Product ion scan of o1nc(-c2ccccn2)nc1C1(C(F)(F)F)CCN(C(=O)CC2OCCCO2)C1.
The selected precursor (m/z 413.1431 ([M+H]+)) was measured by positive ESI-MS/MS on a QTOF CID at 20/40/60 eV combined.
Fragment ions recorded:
71.0129:58[C3H3O2+] 78.0340:10[C5H4N+] 87.0441:25[C4H7O2+] 98.0403:3 126.0355:4 129.0552:73[C6H9O3+] 132.0563:4 146.0391:11 245.0832:12[C12H10FN4O+] 265.0900:23[C12H11F2N4O+] 285.0961:47[C12H12F3N4O+] 337.0899:3 339.1053:2 357.1158:6[C18H15F2N4O2+] 413.1437:100[C18H20F3N4O4+]
